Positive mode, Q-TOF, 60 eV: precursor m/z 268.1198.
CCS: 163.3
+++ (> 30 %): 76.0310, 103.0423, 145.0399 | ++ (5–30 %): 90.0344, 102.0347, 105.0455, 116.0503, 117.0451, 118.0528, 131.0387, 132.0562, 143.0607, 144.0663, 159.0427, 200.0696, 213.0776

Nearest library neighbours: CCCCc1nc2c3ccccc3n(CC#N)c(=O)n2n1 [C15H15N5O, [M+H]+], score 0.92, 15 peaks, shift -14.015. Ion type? [M+H]+. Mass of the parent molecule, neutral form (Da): 267.1120. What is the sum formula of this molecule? C14H13N5O. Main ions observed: 213.0776 C11H9N4O+, 200.0696 C10H8N4O+. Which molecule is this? 2-{5-oxo-2-propyl-5H,6H-[1,2,4]triazolo[1,5-c]quinazolin-6-yl}acetonitrile. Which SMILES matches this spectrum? CCCc1nc2c3ccccc3n(CC#N)c(=O)n2n1.
